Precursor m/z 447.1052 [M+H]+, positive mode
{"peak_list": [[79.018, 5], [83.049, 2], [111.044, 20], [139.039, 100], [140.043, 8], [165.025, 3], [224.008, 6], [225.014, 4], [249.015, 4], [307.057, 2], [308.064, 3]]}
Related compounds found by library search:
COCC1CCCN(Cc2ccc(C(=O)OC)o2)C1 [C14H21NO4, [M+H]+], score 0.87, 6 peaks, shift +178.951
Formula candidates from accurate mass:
C13H22Cl2F2N8OS (-0.7 ppm), C21H22N2O5S2 (+2.0 ppm), C17H26F3O4PS2 (+3.8 ppm), C12H19F5N2O10 (+4.3 ppm); 346 CHNOPSFCl formulas within 10 ppm
Identify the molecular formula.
C21H22N2O5S2
Peak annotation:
249.015 C11H9N2OS2+; 225.014 C9H9N2OS2+; 139.039 C7H7O3+; 111.044 C6H7O2+; 79.018 C5H3O+
Annotation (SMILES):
COC(=O)c1ccc(CSc2nc3sc4c(c3c(=O)n2CC2CCCO2)CCC4)o1
Which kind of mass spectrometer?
Bruker timsTOF Pro 2
Which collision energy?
40 eV
CCS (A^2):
195.5
